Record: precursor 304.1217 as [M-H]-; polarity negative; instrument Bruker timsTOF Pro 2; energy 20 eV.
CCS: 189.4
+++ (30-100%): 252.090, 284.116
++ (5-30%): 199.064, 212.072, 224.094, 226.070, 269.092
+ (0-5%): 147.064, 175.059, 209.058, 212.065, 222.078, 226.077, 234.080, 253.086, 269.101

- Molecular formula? C14H16FN5O2
- Identity: 3-fluoro-4-[(2S,4R)-4-methoxy-2-(3-methyl-1H-1,2,4-triazol-5-yl)pyrrolidine-1-carbonyl]pyridine
- Which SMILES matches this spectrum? COC1CC(c2nc(C)n[nH]2)N(C(=O)c2ccncc2F)C1
